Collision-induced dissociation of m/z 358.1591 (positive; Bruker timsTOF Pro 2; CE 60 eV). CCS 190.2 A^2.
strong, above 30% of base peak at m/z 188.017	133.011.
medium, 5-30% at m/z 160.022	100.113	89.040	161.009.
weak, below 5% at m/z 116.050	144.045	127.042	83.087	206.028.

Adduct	[M+H]+
Formula	C19H23N3O2S
Name	N-[1-(2-methylpiperidin-1-yl)-1-oxopropan-2-yl]-5-phenyl-1,3-thiazole-4-carboxamide
Smiles	c1(C(=O)NC(C)C(=O)N2CCCCC2C)ncsc1-c1ccccc1
